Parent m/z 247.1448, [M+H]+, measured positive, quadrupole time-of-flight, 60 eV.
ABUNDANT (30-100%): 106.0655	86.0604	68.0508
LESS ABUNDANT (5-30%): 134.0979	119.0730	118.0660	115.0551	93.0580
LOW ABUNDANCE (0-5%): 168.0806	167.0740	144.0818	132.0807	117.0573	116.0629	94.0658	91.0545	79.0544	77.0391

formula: C14H18N2O2
smiles: CC1CN(C(=O)C2CC(O)CN2)c2ccccc21
